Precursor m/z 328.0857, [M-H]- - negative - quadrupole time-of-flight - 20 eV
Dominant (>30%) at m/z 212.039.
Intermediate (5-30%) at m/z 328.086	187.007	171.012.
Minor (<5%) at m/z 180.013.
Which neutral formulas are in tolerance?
C14H19NO6S (-1.0 ppm), C15H12FN5O3 (+1.7 ppm), C12H18F3NO4S (+6.4 ppm), C13H12ClN9 (+7.8 ppm); 60 CHNOPSFCl formulas within 10 ppm
Based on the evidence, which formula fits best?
C14H19NO6S
What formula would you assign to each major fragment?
212.039 C9H10NO3S-; 187.007 C7H7O4S-; 180.013 C8H6NO2S-; 171.012 C7H7O3S-
Best-matching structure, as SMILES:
COc1ccccc1S(=O)(=O)N1CC(C)(C)OCC1C(=O)O
